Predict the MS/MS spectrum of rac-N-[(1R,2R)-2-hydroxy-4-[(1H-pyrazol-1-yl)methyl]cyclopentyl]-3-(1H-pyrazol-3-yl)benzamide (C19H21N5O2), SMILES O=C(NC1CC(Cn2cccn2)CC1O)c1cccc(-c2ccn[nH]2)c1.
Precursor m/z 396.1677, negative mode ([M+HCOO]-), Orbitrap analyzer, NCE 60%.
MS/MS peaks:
# ProductMz	INTENSITY	Ion
41.9979	0.30	CNO-
44.9976	0.36
67.0294	1.00
83.0495	0.06
143.0604	0.50
171.0551	0.08
186.0660	0.28
198.0660	0.03
227.0687	0.02
264.1128	0.02
280.1073	0.03
282.1238	0.02	C16H16N3O2-
